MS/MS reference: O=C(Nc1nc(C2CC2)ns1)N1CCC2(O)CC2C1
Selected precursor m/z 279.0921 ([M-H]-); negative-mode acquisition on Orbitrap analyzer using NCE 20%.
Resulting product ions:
x: [279.0922, 140.0284, 151.0079, 180.0775, 233.0501]
relInt: [100, 61, 14, 5, 3]
